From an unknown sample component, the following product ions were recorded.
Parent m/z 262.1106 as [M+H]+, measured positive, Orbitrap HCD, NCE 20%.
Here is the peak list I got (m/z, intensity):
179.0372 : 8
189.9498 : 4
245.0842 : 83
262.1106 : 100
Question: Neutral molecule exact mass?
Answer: 261.1033
Question: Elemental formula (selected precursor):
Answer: C14H17ClN3+
Question: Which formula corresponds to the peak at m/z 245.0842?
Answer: C14H14ClN2+
Question: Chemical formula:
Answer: C14H16ClN3
Question: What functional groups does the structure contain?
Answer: primary amine, benzene ring, pyridine, aryl chloride
Question: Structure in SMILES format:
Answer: NC(CNc1ccnc2cc(Cl)ccc12)C1CC1
Question: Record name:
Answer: N2-(7-chloroquinolin-4-yl)-1-cyclopropylethane-1,2-diamine
